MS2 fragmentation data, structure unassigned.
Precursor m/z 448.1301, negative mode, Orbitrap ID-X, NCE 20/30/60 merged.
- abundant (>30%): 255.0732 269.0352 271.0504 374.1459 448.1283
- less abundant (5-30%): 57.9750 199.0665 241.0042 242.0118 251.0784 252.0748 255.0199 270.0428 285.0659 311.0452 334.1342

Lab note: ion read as [M-H]-, so M = 448.1301 + 1.0073 = 449.1374 Da.
Of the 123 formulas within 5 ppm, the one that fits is C22H22F3N3O2S (-2.5 ppm, RDBE 12).
With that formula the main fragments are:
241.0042 C10H4F3N2S-, loss of C12H17NO2
199.0665 C12H8FN2-, loss of C10H13F2NO2S
57.9750 CNS-, loss of C21H21F3N2O2
With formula C22H22F3N3O2S, the structure that explains the spectrum is COc1ccc(CNC(=O)CSc2nc3c(c(C(F)(F)F)c2C#N)CCCCC3)cc1.
